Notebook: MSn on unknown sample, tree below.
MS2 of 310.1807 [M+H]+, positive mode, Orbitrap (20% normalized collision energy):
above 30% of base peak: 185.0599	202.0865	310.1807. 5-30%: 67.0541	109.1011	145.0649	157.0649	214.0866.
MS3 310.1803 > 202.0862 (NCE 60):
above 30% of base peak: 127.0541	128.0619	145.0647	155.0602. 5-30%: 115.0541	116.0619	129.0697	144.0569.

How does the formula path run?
C20H24NO2+ -(C8H12)-> C12H12NO2+
From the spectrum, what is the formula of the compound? C20H23NO2. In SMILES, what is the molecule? c1cccc2cc(OCC(=O)NCCC3=CCCCC3)ccc12.
